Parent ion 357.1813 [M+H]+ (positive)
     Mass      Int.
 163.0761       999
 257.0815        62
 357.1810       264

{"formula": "C20H24N2O4", "smiles": "O=C(c1ccoc1)N1CCC(NCc2cccc3c2OCCCO3)CC1", "instrument": "Bruker timsTOF Pro 2", "collision_energy": "20 eV", "ccs": "183.8"}
